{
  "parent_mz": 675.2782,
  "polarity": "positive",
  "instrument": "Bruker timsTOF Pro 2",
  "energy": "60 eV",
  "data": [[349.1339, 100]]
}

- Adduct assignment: [2M+Na]+
- What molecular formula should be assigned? C16H20F2N2O3
- Precursor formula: C32H40F4N4NaO6+
